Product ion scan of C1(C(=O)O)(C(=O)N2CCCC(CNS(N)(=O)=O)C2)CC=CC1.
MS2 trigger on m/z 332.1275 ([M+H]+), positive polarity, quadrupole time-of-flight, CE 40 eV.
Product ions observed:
MZ | 93.0343 | 98.0972 | 111.0449 | 115.1237 | 139.0879 | 141.1029 | 177.0695 | 203.0489
height | 13 | 15 | 6 | 13 | 7 | 100 | 15 | 22
CCS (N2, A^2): 167.8
